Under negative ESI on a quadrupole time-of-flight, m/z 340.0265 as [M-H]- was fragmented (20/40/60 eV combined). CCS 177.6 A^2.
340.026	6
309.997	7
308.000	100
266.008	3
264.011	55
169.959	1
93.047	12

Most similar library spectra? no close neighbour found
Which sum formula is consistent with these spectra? C14H13Cl2N3O3
Which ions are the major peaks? 308.000 C13H8Cl2N3O2-, 264.011 C12H8Cl2N3-, 93.047 C5H5N2-
Annotation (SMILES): COC(=O)C(NC(=O)c1ccnn1C)c1ccc(Cl)cc1Cl
